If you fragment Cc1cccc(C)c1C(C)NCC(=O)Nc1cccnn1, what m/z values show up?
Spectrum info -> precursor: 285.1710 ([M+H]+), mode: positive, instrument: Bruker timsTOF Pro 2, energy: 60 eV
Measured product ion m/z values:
strong (>30%): 105.072
medium (5-30%): 77.038 78.034 114.036 115.053 116.062 117.068 131.088
